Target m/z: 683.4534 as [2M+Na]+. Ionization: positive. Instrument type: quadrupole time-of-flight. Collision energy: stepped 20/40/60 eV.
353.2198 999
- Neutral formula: C20H30N2O2
- Which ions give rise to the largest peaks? 353.2198 C20H30N2NaO2+
